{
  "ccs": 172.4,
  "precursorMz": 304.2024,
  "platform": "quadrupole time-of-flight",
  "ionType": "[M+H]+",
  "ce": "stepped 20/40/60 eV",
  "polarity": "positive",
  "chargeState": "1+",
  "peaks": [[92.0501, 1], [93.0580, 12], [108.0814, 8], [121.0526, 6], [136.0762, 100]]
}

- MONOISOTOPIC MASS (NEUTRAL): 303.1947
- Formula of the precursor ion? C17H26N3O2+
- Key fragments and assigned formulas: 136.0762 C8H10NO+, 108.0814 C7H10N+, 93.0580 C6H7N+
- Which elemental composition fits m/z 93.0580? C6H7N+
- m/z 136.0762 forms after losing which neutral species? C9H16N2O
- What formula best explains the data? C17H25N3O2
- how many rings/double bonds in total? 7
- Predicted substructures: amide, lactam, piperidine
- Output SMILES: CCc1c(C(=O)N2CCC(N3CCCC3=O)CC2)ccn1C
